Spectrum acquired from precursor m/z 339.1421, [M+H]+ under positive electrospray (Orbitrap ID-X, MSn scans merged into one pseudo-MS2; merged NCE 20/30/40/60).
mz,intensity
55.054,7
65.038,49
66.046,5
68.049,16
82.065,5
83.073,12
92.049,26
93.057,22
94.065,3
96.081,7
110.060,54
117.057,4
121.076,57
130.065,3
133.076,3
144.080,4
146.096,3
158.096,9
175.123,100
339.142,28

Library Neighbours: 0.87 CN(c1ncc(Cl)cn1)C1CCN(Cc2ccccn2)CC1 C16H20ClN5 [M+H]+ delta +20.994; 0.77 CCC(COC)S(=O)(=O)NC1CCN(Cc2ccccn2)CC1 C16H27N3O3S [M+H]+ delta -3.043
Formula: C16H17F3N4O
Fragments: 175.123 C11H15N2+; 121.076 C7H9N2+; 110.060 C6H8NO+
Groups: tertiary amine, pyridine, piperidine, pyrimidine, trifluoromethyl
Smiles: FC(F)(F)c1ccnc(OC2CCN(Cc3ccccn3)CC2)n1
